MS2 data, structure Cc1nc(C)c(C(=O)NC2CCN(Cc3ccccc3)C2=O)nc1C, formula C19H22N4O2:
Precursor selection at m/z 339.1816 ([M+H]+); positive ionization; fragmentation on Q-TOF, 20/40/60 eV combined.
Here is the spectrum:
91.0548 100
339.1824 84
121.0768 60
321.1716 58
174.0922 37
80.0505 26
293.1764 9
149.0716 9
148.0877 6
96.0449 4
172.0765 3
CCS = 185.8
